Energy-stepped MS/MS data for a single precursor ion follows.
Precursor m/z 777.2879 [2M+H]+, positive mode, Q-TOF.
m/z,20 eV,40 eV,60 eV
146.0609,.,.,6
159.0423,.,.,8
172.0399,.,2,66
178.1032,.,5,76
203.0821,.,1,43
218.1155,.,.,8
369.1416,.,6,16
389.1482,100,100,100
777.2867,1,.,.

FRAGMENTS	178.1032 C11H13FN+
FORMULA	C21H19F3N2O2
SMILES	CC(Cc1ccccc1C(F)(F)F)N(C)C(=O)c1c[nH]c(=O)c2ccccc12
